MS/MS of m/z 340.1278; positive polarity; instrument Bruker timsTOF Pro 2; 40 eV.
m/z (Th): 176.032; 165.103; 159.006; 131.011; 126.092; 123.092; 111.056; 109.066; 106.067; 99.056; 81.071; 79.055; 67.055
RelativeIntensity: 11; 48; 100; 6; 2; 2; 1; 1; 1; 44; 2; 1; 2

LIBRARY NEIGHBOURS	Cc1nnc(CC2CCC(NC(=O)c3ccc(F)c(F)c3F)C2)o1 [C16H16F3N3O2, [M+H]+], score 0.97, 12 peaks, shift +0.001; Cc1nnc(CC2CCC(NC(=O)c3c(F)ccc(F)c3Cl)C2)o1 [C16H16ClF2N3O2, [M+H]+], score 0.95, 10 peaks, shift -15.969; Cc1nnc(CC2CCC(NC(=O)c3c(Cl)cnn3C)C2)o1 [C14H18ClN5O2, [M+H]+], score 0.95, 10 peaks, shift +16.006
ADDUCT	[M+H]+
CANDIDATE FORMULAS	C16H16F3N3O2 (+3.1 ppm), C8H21ClF3N7S (-4.3 ppm), C9H19FN7O4P (-4.4 ppm), C19H13N7 (-8.0 ppm), C17H22ClNO4 (-9.5 ppm); 62 CHNOPSFCl formulas within 10 ppm
FORMULA	C16H16F3N3O2
FRAGMENTS	176.032 C7H5F3NO+; 159.006 C7H2F3O+; 131.011 C6H2F3+; 99.056 C4H7N2O+
NAME	2,4,5-trifluoro-N-[(1S,3R)-3-[(5-methyl-1,3,4-oxadiazol-2-yl)methyl]cyclopentyl]benzamide
SMILES	Cc1nnc(CC2CCC(NC(=O)c3cc(F)c(F)cc3F)C2)o1
